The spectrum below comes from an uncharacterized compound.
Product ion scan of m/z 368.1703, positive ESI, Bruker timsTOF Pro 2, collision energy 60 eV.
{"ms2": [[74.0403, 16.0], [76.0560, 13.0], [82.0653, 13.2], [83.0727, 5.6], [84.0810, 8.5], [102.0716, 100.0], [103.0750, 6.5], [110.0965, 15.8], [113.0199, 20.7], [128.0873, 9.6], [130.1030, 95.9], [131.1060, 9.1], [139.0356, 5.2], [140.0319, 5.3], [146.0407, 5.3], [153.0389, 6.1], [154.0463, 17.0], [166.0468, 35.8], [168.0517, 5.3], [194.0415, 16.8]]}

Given [M+H]+, one obtains M = 368.1703 - 1.0073 = 367.1630 Da.
10 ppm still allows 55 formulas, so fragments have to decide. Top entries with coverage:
C19H24ClF2N3 +0.9 ppm, 85%
C17H20F3N5O +2.8 ppm, 96%
C20H19F2N5 +5.9 ppm, 84%
C17H20F3N5O was retained as the molecular formula: +2.8 ppm, RDBE 9, best fragment agreement.
Formulas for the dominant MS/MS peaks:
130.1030 C7H13FN+, loss of C10H8F2N4O
113.0199 C6H3F2+, loss of C11H18FN5O
110.0965 C7H12N+, loss of C10H9F3N4O
102.0716 C5H9FN+, loss of C12H12F2N4O
82.0653 C5H8N+, loss of C12H13F3N4O
76.0560 C3H7FN+, loss of C14H14F2N4O
74.0403 C3H5FN+, loss of C14H16F2N4O
What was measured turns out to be Cc1c(C(=O)NC2CCCN(CCF)C2)nnn1-c1ccc(F)c(F)c1, i.e. C17H20F3N5O.
